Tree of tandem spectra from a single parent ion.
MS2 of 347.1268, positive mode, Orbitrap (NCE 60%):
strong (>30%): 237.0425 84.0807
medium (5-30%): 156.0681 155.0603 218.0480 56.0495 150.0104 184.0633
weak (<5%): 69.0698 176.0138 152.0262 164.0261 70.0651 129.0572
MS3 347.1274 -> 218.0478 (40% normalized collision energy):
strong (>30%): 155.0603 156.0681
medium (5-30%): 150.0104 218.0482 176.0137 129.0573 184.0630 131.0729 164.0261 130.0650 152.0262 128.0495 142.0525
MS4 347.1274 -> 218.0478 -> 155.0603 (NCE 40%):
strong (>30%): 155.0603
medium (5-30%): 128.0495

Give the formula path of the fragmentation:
C17H20ClN4O2+ -(C6H11NO2)-> C11H9ClN3+ -(CH2ClN)-> C10H7N2+
1. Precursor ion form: [M+H]+
2. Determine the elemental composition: C17H19ClN4O2
3. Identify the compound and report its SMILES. Cc1cc(C(=O)NC2CCCCNC2=O)nn1-c1ccccc1Cl
